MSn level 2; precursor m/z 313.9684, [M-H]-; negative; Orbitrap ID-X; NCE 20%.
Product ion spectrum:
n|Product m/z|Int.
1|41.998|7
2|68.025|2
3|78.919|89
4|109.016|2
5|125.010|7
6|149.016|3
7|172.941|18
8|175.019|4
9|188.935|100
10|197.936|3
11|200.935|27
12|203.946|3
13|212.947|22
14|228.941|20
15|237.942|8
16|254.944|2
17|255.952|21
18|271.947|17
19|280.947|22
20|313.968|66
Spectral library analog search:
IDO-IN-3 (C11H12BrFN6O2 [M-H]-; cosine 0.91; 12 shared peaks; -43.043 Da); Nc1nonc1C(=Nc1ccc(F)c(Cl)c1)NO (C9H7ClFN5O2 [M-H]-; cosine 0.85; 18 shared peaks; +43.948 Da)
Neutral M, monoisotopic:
314.9767
Formula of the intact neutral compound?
C9H7BrFN5O2
Main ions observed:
280.947 C9H3BrFN4O-; 212.947 C7H3BrFN2-; 78.919 Br-
What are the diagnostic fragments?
78.919 = bromide
Identify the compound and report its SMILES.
Nc1nonc1C(=Nc1ccc(F)c(Br)c1)NO
Identify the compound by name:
IDO-IN-1
